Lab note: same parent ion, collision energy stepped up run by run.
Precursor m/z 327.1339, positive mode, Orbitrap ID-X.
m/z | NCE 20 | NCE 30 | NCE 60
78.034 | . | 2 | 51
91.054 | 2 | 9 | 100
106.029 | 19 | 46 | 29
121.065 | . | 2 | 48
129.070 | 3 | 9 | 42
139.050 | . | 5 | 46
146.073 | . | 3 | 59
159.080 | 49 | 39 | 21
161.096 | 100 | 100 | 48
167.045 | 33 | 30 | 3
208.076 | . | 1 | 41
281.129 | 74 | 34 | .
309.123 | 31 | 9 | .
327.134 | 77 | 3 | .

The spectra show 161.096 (C11H13O+) as the strongest signal at low energy, with 91.054 (C7H7+) taking its place at high energy.
adduct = [M+H]+
fragments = 309.123 C18H17N2O3+; 281.129 C17H17N2O2+; 167.045 C7H7N2O3+; 161.096 C11H13O+; 159.080 C11H11O+; 146.073 C10H10O+; 139.050 C6H7N2O2+; 129.070 C10H9+
formula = C18H18N2O4
smiles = COc1ccc(C(NC(=O)c2cc(C(=O)O)ccn2)C2CC2)cc1
